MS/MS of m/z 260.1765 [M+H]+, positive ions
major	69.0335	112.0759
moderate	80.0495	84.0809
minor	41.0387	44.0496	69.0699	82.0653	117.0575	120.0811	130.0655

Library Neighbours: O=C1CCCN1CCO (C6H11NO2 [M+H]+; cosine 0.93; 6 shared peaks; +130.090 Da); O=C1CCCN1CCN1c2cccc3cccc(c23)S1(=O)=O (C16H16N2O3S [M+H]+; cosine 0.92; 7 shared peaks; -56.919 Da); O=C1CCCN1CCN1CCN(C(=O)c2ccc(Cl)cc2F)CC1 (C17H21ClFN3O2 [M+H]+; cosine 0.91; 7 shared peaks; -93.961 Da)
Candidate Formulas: C12H22FN3O2 (-1.5 ppm), C15H21N3O (+2.9 ppm), C13H26NO2P (-3.4 ppm), C14H26ClNO (-4.1 ppm)
Formula: C15H21N3O
Smiles: O=C1CCCN1CCN1CCCC1c1cccnc1
Instrument: Orbitrap ID-X
Collision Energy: NCE 60%
